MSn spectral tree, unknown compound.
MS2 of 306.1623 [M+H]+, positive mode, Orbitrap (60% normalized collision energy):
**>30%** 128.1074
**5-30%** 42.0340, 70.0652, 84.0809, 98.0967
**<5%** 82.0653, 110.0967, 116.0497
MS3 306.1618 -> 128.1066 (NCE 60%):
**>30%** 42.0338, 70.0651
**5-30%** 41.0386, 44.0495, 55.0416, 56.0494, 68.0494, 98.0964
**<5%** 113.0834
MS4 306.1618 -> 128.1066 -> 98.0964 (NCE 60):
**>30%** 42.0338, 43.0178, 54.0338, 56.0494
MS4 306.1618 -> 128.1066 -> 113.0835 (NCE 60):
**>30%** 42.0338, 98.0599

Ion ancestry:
C16H21FN3O2+ -(C9H7FN2O)-> C7H14NO+ -(CH2O)-> C6H12N+
C16H21FN3O2+ -(C9H7FN2O)-> C7H14NO+ -(CH3)-> C6H11NO+
FORMULA	C16H20FN3O2
SMILES	c1(-c2ccc(F)c(C)c2)noc(C(C)N2CCOC(C)C2)n1
